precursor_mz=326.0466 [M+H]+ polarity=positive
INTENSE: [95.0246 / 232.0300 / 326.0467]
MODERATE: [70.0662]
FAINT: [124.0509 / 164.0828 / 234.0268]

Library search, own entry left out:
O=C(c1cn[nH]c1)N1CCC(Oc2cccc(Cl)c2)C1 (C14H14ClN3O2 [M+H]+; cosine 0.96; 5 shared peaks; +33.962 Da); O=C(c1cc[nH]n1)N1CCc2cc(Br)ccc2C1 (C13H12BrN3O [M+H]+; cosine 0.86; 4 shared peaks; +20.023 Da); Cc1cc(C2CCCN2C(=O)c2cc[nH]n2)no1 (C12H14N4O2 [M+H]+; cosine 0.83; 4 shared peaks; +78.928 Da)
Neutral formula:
C14H13Cl2N3O2
Top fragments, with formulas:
232.0300 C10H12Cl2NO+; 164.0828 C8H10N3O+; 124.0509 C5H6N3O+; 95.0246 C4H3N2O+; 70.0662 C4H8N+
Can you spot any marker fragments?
70.0662 = pyrrolinium (proline/pyrrolidine immonium)
Please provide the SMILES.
O=C(c1cn[nH]c1)N1CCC(Oc2ccc(Cl)c(Cl)c2)C1
Compound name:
4-[3-(3,4-dichlorophenoxy)pyrrolidine-1-carbonyl]-1H-pyrazole
Which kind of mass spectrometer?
Bruker timsTOF Pro 2
Collision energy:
stepped 20/40/60 eV
CCS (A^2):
176.8
